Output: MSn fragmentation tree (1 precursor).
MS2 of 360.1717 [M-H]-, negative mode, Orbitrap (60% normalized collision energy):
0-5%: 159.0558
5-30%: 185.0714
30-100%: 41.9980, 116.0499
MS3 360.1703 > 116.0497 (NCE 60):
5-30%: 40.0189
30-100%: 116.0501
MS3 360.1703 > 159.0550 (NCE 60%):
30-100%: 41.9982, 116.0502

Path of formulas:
C22H22N3O2- -(C14H16N2O2)-> C8H6N-
Deduce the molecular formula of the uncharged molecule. C22H23N3O2. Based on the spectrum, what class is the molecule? Organoheterocyclic compounds > Indoles and derivatives > Indolecarboxylic acids and derivatives. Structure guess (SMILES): COCCn1c(C(=O)NCCc2c[nH]c3ccccc23)cc2ccccc21. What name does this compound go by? N-[2-(1H-indol-3-yl)ethyl]-1-(2-methoxyethyl)-1H-indole-2-carboxamide.
